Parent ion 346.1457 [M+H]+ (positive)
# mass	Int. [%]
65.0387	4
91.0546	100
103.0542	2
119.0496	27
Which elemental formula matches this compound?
C19H20FNO4
What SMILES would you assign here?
COC(=O)C(CNC(=O)c1ccccc1C)Cc1ccc(O)c(F)c1
Which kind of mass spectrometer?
Bruker timsTOF Pro 2
Energy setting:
60 eV
CCS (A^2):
175.2
